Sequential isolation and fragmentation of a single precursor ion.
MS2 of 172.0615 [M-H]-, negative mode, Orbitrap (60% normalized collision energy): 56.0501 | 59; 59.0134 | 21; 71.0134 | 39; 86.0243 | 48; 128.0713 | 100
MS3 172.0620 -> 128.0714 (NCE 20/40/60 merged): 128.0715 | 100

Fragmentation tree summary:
C7H10NO4- -(CO2)-> C6H10NO2-
formula	C7H11NO4
class	Carboxylic acids and derivatives / Amino acids, peptides, and analogues
name	trans-ACPD
smiles	NC1(C(=O)O)CCC(C(=O)O)C1
